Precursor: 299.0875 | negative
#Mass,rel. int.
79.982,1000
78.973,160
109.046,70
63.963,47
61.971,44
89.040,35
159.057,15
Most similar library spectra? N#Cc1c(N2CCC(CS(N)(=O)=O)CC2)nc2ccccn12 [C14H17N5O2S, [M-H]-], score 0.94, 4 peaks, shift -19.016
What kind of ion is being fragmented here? [M-H]-
Candidate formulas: C14H21O3PS (-0.4 ppm), C13H17FN2O3S (+1.3 ppm), C13H20ClF3S (+7.1 ppm), C15H15F3O3 (-8.5 ppm); 49 CHNOPSFCl formulas within 10 ppm
Based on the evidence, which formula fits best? C13H17FN2O3S
Which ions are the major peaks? 109.046 C7H6F-; 79.982 H2NO2S-; 78.973 HNO2S-
Inferred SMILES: Cc1cccc(C(=O)N2CCCC(S(N)(=O)=O)C2)c1F
What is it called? 1-(2-fluoro-3-methylbenzoyl)piperidine-3-sulfonamide
MS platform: Bruker timsTOF Pro 2
Energy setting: 40 eV
CCS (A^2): 169.1
